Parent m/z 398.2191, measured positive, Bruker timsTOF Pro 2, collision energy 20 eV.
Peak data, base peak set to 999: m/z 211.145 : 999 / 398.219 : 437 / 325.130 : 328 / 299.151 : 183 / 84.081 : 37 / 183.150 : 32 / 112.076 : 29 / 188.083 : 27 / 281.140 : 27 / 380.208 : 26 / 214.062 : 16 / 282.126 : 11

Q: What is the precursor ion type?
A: [M+H]+
Q: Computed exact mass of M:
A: 397.2114
Q: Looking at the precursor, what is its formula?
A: C21H28N5O3+
Q: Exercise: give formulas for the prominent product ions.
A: 325.130 C17H17N4O3+, 299.151 C16H19N4O2+, 211.145 C11H19N2O2+
Q: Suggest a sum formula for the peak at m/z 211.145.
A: C11H19N2O2+
Q: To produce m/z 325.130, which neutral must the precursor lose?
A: C4H11N
Q: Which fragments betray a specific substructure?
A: 84.081 = tetrahydropyridinium (piperidine type)
Q: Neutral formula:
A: C21H27N5O3
Q: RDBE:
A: 11
Q: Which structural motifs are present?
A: amide; urea; benzene ring; piperidine; pyrimidine
Q: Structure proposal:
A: c1(Oc2ncccn2)ccc(NC(=O)C2CCCN(C(=O)NCC(C)C)C2)cc1
Q: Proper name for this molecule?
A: N1-(2-methylpropyl)-N3-[4-(pyrimidin-2-yloxy)phenyl]piperidine-1,3-dicarboxamide
